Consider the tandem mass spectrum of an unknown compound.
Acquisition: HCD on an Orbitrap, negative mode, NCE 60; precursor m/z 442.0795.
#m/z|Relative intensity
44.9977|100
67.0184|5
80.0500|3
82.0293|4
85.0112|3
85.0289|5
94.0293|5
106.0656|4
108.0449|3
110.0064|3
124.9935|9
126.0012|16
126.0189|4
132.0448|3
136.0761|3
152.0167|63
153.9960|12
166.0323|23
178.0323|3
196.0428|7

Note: [M+HCOO]- assumed; M = 442.0795 - 44.9982 = 397.0813 Da.
Accurate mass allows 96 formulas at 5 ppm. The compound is C17H19NO8S (-4.6 ppm, 9 rings plus double bonds).
Interpreting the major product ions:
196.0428 C9H10NO2S-, loss of C9H10O8
166.0323 C8H8NOS-, loss of C10H12O9
152.0167 C7H6NOS-, loss of C11H14O9
126.0012 C5H4NOS-, loss of C13H16O9
124.9935 C5H3NOS-, loss of C13H17O9
94.0293 C5H4NO-, loss of C13H16O9S
85.0289 C4H5O2-, loss of C14H15NO8S
67.0184 C4H3O-, loss of C14H17NO9S
44.9977 CHO2-, loss of C17H19NO8S
The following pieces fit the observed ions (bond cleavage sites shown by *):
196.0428 *C1=C(C2CCCO2)SC2C(*)C(=O)N12
85.0289 *C(=O)C(*)C(C)O
Class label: Carboxylic acids and derivatives / Amino acids, peptides, and analogues
What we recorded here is Faropenem daloxate, with formula C17H19NO8S and SMILES Cc1oc(=O)oc1COC(=O)C1=C(C2CCCO2)SC2C(C(C)O)C(=O)N12.
Can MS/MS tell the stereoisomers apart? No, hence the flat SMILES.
